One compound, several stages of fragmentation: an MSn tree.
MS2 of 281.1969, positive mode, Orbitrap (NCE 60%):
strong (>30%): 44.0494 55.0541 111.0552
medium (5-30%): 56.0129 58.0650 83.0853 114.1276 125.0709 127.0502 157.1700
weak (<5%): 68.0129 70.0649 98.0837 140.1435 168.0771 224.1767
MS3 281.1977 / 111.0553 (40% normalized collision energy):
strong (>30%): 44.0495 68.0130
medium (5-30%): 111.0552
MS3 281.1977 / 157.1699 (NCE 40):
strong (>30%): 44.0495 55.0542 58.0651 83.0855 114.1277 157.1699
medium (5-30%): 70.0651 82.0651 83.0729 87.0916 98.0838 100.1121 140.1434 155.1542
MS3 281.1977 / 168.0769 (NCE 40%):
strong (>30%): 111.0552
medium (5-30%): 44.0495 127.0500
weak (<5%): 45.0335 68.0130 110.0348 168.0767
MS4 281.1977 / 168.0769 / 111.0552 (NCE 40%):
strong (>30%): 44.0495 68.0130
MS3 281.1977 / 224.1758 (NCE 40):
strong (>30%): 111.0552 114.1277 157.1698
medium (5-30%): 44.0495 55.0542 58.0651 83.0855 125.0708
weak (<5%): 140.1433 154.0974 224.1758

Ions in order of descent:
C14H25N4O2+, minus C9H18N2O gives C5H7N2O+
C14H25N4O2+, minus C5H4N2O2 gives C9H21N2+
C14H25N4O2+, minus C7H15N gives C7H10N3O2+, minus C2H3NO gives C5H7N2O+
C14H25N4O2+, minus C2H3NO gives C12H22N3O+
- Which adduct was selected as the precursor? [M+H]+
- What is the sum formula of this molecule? C14H24N4O2
- Structure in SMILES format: Cc1nonc1CC(=O)N1CCN(C)CC1CC(C)C
